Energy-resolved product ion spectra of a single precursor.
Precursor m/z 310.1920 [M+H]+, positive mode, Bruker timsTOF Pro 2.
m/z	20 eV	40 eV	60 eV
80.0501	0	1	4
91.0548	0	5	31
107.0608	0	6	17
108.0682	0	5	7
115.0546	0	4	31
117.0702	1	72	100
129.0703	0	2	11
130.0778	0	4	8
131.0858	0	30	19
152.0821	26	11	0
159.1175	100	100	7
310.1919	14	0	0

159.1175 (C12H15+) rules the low-energy spectrum, and 117.0702 (C9H9+) rules the high-energy one.
1. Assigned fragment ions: 159.1175 C12H15+; 152.0821 C7H10N3O+; 131.0858 C10H11+; 129.0703 C10H9+; 117.0702 C9H9+; 115.0546 C9H7+; 107.0608 C6H7N2+; 91.0548 C7H7+
2. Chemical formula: C19H23N3O
3. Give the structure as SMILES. CC(NC(=O)C(C)c1cncnc1)c1ccc2c(c1)CCCC2
